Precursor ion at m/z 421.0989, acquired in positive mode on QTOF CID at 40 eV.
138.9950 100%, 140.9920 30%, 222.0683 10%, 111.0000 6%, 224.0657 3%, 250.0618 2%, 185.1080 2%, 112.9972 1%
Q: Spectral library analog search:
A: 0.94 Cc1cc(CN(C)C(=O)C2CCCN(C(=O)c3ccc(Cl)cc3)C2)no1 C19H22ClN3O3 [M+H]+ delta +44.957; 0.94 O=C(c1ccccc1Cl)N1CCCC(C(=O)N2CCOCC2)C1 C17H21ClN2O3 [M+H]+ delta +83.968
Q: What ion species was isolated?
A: [M+H]+
Q: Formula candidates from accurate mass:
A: C20H21ClN2O4S (+1.4 ppm), C11H20ClF2N6O5P (+6.4 ppm), C17H22Cl2F4O3 (+8.1 ppm), C16H23ClFN4O2PS (-8.5 ppm), C20H18F2N2O4S (-9.3 ppm); 269 CHNOPSFCl formulas within 10 ppm
Q: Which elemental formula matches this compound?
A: C20H21ClN2O4S
Q: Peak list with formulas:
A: 222.0683 C12H13ClNO+; 138.9950 C7H4ClO+; 111.0000 C6H4Cl+
Q: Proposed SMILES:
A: C(=O)(c1ccc(Cl)cc1)N1CCCC(C(=O)Nc2ccc(S(C)(=O)=O)cc2)C1
